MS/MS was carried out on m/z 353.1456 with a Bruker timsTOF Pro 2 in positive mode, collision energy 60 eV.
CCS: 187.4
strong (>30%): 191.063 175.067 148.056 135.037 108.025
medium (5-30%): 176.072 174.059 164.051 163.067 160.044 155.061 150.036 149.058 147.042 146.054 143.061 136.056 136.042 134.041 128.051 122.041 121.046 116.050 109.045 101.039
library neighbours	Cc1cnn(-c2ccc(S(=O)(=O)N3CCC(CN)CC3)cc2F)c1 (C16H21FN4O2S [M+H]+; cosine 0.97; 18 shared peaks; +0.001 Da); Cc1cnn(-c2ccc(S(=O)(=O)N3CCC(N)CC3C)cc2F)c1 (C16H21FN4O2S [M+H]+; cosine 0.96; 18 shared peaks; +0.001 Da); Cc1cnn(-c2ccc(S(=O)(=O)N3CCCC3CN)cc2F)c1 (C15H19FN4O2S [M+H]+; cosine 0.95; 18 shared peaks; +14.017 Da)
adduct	[M+H]+
neutral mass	352.1369
formula	C16H21FN4O2S
diagnostic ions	109.045 = fluorobenzyl
groups	secondary amine, sulfonamide, benzene ring, pyrrolidine, pyrazole, aryl fluoride
smiles	CNCC1CCCN1S(=O)(=O)c1ccc(-n2cc(C)cn2)c(F)c1
